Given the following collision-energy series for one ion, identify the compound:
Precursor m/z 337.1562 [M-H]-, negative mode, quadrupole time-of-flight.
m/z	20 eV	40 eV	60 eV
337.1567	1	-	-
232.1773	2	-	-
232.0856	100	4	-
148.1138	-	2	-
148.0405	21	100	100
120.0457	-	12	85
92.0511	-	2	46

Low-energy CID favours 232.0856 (C12H12N2O3-), whereas high-energy CID favours 148.0405 (C8H6NO2-).
{"fragments": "232.0856 C12H12N2O3-; 148.0405 C8H6NO2-; 120.0457 C7H6NO-; 92.0511 C6H6N-", "formula": "C20H22N2O3", "smiles": "Cc1cc(OC(C)c2ccccc2)ccc1NC(=O)C1CCC(=O)N1"}
